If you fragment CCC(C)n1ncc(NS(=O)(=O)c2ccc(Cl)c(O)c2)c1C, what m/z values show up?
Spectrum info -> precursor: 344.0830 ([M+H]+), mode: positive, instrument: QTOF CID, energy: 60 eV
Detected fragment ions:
69.045;3%
70.054;8%
81.045;3% "C4H5N2+"
94.042;2%
96.056;100% "C4H6N3+"
99.000;14% "C5H4Cl+"
107.061;5% "C6H7N2+"
124.088;24% "C6H10N3+"
126.995;3% "C6H4ClO+"
128.003;5%
138.103;2% "C7H12N3+"
174.962;4% "C6H4ClO2S+"
